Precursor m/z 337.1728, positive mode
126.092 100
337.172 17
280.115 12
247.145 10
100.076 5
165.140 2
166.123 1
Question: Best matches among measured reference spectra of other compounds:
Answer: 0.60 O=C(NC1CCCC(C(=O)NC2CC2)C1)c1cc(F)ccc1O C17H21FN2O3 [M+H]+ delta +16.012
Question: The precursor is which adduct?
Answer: [M+H]+
Question: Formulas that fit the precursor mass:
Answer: C18H22F2N2O2 (+1.8 ppm), C16H21F5N2 (+9.0 ppm), C14H18F2N8 (+9.7 ppm); 40 CHNOPSFCl formulas within 10 ppm
Question: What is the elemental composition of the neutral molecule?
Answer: C18H22F2N2O2
Question: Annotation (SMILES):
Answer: O=C(Cc1cc(F)ccc1F)NC1CCCC(C(=O)NC2CC2)C1
Question: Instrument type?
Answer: Bruker timsTOF Pro 2
Question: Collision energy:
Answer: 20 eV
Question: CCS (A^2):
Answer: 178.7
